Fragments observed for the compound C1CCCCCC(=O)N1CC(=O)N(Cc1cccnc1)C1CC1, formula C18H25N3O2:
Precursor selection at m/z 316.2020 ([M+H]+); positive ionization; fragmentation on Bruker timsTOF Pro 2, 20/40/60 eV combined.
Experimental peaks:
- Small: 81.070 [C6H9+] / 83.086 [C6H11+] / 316.202 [C18H26N3O2+]
- Medium: 96.081 [C6H10N+]
- Large: 112.112 [C7H14N+] / 140.107 [C8H14NO+] / 168.102 [C9H14NO2+]
CCS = 176.6
